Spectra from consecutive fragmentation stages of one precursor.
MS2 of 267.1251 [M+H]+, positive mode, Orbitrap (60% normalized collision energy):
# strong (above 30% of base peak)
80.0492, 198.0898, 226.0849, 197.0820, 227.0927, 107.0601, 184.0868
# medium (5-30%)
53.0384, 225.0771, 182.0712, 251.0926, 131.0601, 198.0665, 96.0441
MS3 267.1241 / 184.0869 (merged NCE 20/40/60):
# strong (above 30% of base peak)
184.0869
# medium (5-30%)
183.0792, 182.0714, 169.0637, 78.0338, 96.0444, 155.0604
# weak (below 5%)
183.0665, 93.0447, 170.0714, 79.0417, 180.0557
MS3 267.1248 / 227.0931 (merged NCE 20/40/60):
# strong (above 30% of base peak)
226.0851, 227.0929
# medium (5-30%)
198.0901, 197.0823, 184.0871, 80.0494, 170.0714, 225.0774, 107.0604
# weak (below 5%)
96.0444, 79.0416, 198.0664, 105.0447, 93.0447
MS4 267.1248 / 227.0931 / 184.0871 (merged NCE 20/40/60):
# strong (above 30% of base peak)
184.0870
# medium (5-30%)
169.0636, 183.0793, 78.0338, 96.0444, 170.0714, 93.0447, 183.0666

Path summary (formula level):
C15H15N4O+, minus C4H5NO gives C11H10N3+
C15H15N4O+, minus C3H4 gives C12H11N4O+, minus CHNO gives C11H10N3+
{"formula": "C15H14N4O", "class": "Organic nitrogen compounds > Organonitrogen compounds > Amines", "name": "2-cyclopropyl-7-methyl-2,4,9,15-tetrazatricyclo[9.4.0.03,8]pentadeca-1(15),3(8),4,6,9,11,13-heptaen-10-ol", "smiles": "Cc1ccnc2c1NC(=O)c1cccnc1N2C1CC1"}
